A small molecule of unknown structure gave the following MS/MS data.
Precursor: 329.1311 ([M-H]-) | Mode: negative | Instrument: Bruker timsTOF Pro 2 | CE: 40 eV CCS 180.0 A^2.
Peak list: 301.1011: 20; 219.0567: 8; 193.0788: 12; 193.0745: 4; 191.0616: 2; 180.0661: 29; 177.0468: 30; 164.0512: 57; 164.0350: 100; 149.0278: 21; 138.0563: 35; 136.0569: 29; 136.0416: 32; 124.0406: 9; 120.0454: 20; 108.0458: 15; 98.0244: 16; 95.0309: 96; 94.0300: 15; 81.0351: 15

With [M-H]- as the ion type, we get M = 329.1311 + 1.0073 = 330.1384.
Formula: C18H19FN2O3, +1.2 ppm, RDBE 10 (one of 59 candidates at 10 ppm).
Given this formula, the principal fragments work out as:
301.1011 C16H14FN2O3-, loss of ethylene (C2H4)
177.0468 C9H6FN2O-, loss of C9H12O2
164.0512 C9H7FNO-, loss of C9H11NO2
164.0350 C8H6NO3-, loss of C10H12FN
149.0278 C8H4FNO-, loss of C10H14NO2
138.0563 C7H8NO2-, loss of C11H10FNO
136.0569 C8H7FN-, loss of C10H11NO3
120.0454 C7H6NO-, loss of C11H12FNO2
95.0309 C6H4F-, loss of C12H14N2O3
Confirmed: O=C(NCC(=O)NC1(c2ccc(F)cc2)CCC1)c1ccoc1C (C18H19FN2O3).
